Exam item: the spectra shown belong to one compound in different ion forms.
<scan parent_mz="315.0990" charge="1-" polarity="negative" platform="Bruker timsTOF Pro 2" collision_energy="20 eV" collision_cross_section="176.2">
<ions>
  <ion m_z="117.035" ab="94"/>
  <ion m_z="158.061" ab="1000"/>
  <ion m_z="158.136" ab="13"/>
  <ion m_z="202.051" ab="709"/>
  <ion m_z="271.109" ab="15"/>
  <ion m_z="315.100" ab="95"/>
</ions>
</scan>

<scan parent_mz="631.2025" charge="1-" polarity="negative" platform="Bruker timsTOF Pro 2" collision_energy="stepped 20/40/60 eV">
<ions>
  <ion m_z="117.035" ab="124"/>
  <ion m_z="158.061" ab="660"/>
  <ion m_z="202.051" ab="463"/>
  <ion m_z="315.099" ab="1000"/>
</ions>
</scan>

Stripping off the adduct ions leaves 316.1063 from 315.0990 as [M-H]-; 316.1049 from 631.2025 as [2M-H]-.
FORMULA: C16H16N2O5
FRAGMENTS: from the [M-H]- precursor, 158.061 C10H8NO-
SMILES: Cc1nc(-c2ccccc2)oc1C(=O)N1CCOCC1C(=O)O
